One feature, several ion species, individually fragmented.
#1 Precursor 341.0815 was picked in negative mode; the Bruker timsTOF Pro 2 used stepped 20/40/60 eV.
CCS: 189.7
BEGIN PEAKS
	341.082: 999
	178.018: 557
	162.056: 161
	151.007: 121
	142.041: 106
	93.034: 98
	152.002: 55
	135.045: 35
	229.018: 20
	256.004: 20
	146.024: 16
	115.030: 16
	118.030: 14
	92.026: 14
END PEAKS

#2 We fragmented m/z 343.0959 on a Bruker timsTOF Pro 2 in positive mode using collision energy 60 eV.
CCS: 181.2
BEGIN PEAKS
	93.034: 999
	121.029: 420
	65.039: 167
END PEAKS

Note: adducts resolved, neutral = 342.0888 from 341.0815 as [M-H]-, 342.0886 from 343.0959 as [M+H]+.
Q: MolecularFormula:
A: C17H15ClN4O2
Q: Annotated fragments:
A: from the [M+H]+ precursor, 121.029 C7H5O2+, 93.034 C6H5O+, 65.039 C5H5+
Q: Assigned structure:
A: n1c(N2CCN(C(=O)c3cccc(O)c3)CC2)ccc(Cl)c1C#N
